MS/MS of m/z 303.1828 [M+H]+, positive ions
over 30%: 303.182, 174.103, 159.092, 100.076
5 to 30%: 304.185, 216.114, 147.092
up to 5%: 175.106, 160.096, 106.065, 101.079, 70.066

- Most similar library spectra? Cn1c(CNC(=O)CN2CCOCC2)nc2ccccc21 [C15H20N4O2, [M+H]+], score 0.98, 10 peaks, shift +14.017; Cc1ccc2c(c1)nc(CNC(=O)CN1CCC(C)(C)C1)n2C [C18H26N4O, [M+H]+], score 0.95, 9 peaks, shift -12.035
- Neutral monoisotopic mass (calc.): 302.1743
- Suggest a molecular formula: C16H22N4O2
- Which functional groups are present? amide, tertiary amine, benzene ring, morpholine, imidazole
- Top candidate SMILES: c1(CNC(=O)CN2CCOCC2)nc2cc(C)ccc2n1C
- MS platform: Bruker timsTOF Pro 2
- Collision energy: stepped 20/40/60 eV
